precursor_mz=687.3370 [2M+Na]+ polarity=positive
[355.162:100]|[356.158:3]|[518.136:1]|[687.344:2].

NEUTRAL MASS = 332.1736
FORMULA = C18H24N2O4
FRAGMENTS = 355.162 C18H24N2NaO4+
INSTRUMENT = Bruker timsTOF Pro 2
COLLISION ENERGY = 20 eV
CCS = 253.7
